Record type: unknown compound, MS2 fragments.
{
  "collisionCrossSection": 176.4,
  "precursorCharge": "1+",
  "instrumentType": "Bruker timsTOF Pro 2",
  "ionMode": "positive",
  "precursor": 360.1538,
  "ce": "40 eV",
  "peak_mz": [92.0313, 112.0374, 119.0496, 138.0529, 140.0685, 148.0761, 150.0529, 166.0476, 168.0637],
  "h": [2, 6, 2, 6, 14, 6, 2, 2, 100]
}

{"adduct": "[M+H]+", "formula": "C16H20F3N3O3", "smiles": "CNC(=O)c1cccc(CNC(=O)C2COCCN2CC(F)(F)F)c1"}
